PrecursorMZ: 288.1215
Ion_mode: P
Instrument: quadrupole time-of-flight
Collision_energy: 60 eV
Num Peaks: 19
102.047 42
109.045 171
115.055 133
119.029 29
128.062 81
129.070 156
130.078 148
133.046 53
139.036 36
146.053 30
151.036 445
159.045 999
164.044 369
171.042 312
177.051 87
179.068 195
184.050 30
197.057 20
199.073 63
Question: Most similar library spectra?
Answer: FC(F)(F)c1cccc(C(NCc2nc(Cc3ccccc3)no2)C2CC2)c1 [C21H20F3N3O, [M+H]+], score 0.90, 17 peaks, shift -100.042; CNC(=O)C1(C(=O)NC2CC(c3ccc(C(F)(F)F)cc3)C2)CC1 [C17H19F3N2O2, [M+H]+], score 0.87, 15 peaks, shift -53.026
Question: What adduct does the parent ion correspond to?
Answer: [M+H]+
Question: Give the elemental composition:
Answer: C14H16F3NO2
Question: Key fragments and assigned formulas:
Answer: 171.042 C9H6F3+; 130.078 C10H10+; 129.070 C10H9+; 115.055 C9H7+; 109.045 C7H6F+
Question: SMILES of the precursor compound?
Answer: C(=O)(O)CN1CCC(c2ccc(C(F)(F)F)cc2)CC1
